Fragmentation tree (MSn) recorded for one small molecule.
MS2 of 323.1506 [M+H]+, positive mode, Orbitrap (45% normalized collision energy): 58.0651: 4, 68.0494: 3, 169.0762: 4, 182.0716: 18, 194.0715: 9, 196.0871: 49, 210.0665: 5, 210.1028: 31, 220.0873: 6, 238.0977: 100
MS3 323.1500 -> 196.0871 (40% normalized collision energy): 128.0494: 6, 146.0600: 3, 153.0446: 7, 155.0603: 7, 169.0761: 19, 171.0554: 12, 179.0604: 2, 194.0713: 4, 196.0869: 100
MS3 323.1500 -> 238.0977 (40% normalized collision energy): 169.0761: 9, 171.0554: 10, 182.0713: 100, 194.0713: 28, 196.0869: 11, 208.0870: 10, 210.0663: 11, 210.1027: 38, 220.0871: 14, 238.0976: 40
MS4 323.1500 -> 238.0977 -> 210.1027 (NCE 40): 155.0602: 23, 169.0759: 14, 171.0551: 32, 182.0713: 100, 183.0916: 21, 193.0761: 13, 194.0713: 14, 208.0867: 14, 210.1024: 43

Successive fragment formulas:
C18H19N4O2+ -(C6H9NO2)-> C12H10N3+
C18H19N4O2+ -(C4H7NO)-> C14H12N3O+ -(CO)-> C13H12N3+
{"formula": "C18H18N4O2", "smiles": "N#Cc1cc2ccccc2nc1N1CCOC(C(=O)NC2CC2)C1", "name": "4-(3-cyanoquinolin-2-yl)-N-cyclopropylmorpholine-2-carboxamide"}
